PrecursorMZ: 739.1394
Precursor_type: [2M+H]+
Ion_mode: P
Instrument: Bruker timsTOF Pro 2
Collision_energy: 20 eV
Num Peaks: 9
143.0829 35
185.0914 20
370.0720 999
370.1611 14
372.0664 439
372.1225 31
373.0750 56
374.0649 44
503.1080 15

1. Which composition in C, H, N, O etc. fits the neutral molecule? C16H17Cl2N3O3
2. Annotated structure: CC(=O)NCC1CN(C(=O)c2[nH]c3ccc(Cl)cc3c2Cl)CCO1
3. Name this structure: N-{[4-(3,5-dichloro-1H-indole-2-carbonyl)morpholin-2-yl]methyl}acetamide
